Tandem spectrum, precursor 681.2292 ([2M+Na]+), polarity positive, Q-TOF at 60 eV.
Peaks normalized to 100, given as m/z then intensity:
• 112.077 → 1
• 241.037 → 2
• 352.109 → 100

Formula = C17H19N3O2S
Smiles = Cc1c(-c2ccccc2)[nH]c(SCCN2CCCC2=O)nc1=O
